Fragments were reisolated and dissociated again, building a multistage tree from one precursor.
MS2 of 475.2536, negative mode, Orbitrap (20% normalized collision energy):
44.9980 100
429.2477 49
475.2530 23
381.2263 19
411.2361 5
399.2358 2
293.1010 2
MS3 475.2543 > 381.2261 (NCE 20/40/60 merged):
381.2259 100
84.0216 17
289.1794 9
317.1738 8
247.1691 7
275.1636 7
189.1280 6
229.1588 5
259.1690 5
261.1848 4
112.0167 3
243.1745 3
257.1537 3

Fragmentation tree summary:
C23H39O10- -(C2H6O4)-> C21H33O6-
Q: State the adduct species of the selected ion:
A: [M+HCOO]-
Q: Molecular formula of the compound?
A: C22H38O8
Q: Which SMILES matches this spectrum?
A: COC1OC(OC)C(O)(CCC2(C)C(C)CCC3(C)C2CC(O)C(O)C32CO2)C1O
